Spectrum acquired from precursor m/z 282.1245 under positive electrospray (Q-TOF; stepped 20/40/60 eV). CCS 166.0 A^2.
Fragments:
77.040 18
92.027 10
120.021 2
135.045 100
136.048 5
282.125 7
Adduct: [M+H]+
Formula: C16H15N3O2
Name: 3-ethyl-2-[5-(2-methoxyphenyl)-1,2,4-oxadiazol-3-yl]pyridine
Smiles: CCc1cccnc1-c1noc(-c2ccccc2OC)n1
